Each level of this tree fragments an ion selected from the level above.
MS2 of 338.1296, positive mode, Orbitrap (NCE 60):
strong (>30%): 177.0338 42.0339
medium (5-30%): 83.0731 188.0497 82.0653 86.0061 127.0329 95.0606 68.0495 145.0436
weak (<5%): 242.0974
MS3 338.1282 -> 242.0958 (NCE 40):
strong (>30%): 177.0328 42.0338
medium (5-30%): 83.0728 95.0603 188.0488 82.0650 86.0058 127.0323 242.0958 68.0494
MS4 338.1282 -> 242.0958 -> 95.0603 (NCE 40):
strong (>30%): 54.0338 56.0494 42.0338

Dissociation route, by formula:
C14H20N5O3S+ -(C4H4N2O)-> C10H16N3O2S+ -(C5H9NO2S)-> C5H7N2+
- Ion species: [M+H]+
- Molecular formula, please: C14H19N5O3S
- Proposed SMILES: Cc1nc(S(=O)(=O)N2CCCC(Oc3ncccn3)C2)cn1C
